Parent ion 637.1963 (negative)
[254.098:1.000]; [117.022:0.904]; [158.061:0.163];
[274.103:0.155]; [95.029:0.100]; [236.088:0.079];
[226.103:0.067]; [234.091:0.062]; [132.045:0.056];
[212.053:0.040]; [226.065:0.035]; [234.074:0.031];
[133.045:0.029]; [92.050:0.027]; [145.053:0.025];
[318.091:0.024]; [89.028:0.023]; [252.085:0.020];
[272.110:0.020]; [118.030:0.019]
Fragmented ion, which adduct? [2M-H]-. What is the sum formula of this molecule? C17H15F2NO3. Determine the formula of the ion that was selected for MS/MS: C34H29F4N2O6-. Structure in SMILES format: O=C(O)c1ccc(C(=O)NCCCc2cccc(F)c2)c(F)c1. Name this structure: 3-fluoro-4-{[3-(3-fluorophenyl)propyl]carbamoyl}benzoic acid. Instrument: Bruker timsTOF Pro 2. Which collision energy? 60 eV. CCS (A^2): 251.2.
